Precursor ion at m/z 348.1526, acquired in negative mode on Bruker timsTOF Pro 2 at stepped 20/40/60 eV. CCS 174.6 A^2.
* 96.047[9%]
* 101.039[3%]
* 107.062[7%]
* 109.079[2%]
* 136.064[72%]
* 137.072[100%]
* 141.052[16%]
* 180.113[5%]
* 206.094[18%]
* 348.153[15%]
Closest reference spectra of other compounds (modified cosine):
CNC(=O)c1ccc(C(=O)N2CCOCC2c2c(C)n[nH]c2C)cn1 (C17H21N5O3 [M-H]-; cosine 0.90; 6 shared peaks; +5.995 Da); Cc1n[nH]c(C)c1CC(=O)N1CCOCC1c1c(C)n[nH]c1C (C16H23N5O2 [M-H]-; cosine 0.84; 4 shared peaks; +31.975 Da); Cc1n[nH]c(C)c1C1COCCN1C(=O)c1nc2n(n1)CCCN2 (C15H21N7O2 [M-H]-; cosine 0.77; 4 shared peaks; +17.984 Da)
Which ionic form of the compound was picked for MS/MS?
[M-H]-
Formulas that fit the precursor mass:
C8H19F4N9O2 (+0.3 ppm), C18H21F2N3O2 (-0.9 ppm), C15H25ClF5N (+0.9 ppm), C13H22ClF2N7 (+1.6 ppm), C13H24FN5O3S (+4.3 ppm); 51 CHNOPSFCl formulas within 10 ppm
Empirical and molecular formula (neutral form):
C18H21F2N3O2
What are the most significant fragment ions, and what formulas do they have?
206.094 C10H12N3O2-; 137.072 C7H9N2O-; 136.064 C7H8N2O-
Report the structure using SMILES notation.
Cc1n[nH]c(C)c1C1COCCN1C(=O)Cc1cccc(C(F)F)c1
Compound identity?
2-[3-(difluoromethyl)phenyl]-1-[3-(3,5-dimethyl-1H-pyrazol-4-yl)morpholin-4-yl]ethan-1-one
